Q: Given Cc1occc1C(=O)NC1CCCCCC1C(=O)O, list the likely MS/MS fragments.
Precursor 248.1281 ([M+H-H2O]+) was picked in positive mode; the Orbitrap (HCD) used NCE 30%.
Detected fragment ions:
m/z 67.0539 | 53 / 95.0852 | 541 / 109.0281 | 165 / 123.0801 | 1000 / 126.0545 | 20.
